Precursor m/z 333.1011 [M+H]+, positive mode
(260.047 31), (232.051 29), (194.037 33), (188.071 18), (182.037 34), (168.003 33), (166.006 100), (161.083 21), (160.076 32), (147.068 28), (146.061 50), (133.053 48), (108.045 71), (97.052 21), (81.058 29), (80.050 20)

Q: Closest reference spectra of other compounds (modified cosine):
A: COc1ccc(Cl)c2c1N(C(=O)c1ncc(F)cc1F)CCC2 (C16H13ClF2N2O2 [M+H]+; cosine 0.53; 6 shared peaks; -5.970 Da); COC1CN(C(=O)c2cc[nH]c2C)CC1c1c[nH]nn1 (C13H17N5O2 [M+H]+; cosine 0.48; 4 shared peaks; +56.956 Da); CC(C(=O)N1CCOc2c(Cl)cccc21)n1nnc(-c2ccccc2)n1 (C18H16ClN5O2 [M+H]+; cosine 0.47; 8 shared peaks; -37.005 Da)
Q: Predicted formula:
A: C17H17ClN2O3
Q: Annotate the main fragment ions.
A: 166.006 C8H5ClNO+; 146.061 C9H8NO+; 108.045 C6H6NO+
Q: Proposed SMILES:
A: COc1ccc(Cl)c2c1N(C(=O)c1cccc(=O)n1C)CCC2
Q: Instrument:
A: Bruker timsTOF Pro 2
Q: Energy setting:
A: 60 eV
Q: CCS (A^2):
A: 171.7
